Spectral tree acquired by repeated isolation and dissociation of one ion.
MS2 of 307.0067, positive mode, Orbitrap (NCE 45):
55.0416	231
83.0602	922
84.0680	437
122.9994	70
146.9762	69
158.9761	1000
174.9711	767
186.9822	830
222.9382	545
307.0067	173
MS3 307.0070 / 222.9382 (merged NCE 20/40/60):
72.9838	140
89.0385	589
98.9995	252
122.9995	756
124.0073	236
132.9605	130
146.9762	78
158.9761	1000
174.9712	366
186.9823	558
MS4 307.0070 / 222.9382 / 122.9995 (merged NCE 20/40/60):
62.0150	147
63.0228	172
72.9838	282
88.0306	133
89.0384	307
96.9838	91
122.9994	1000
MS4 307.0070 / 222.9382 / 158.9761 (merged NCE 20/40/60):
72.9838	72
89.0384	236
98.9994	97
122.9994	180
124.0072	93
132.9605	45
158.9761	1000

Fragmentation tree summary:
C11H13Cl2N2O2S+, minus C4H8N2 gives C7H5Cl2O2S+, minus ClHO2S gives C7H4Cl+
C11H13Cl2N2O2S+, minus C4H8N2 gives C7H5Cl2O2S+, minus O2S gives C7H5Cl2+
1. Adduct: [M+H]+
2. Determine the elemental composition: C11H12Cl2N2O2S
3. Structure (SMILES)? CC1=NCCN1S(=O)(=O)c1cc(C)c(Cl)cc1Cl
